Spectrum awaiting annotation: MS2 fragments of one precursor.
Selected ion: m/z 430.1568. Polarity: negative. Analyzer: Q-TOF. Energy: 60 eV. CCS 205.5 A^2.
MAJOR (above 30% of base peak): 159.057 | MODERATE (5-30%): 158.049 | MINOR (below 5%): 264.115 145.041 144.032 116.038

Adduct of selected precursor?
[M-H]-
Which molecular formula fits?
C25H22FN3O3
Assigned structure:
COc1ccc(CC(=O)N(Cc2ccccc2)Cc2nc3ccccc3c(=O)[nH]2)cc1F
